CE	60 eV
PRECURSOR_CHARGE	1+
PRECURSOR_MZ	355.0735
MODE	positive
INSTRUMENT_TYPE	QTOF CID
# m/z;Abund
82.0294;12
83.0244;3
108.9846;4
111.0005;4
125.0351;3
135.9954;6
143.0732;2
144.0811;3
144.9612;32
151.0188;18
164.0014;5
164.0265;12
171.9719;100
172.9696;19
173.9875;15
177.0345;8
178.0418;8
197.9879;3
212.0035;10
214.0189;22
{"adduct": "[M+H]+", "neutral_mass": "354.0650", "precursor_ion": "C15H17Cl2N4O2+", "fragments": "214.0189 C10H10Cl2N+, 171.9719 C7H4Cl2N+, 144.9612 C6H3Cl2+", "formula": "C15H16Cl2N4O2", "smiles": "Cc1cc(NC(=O)NC2CCN(c3ccc(Cl)cc3Cl)C2)on1"}
